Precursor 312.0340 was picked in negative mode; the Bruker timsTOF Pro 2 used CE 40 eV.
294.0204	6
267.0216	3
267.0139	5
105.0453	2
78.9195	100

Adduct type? [M-H]-
Chemical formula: C12H16BrN3O2
Hallmark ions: 78.9195 = bromide
Any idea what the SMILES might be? Cc1nc(N2CCCC(O)(C(N)=O)C2)ccc1Br
